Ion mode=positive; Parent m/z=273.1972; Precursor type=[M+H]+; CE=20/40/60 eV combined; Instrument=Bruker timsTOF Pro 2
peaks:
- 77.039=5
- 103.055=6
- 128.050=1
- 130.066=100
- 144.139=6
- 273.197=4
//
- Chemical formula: C17H24N2O
- Which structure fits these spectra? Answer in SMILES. CCC1(CO)CCN(Cc2ccc3cc[nH]c3c2)CC1
- Molecule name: {4-ethyl-1-[(1H-indol-6-yl)methyl]piperidin-4-yl}methanol
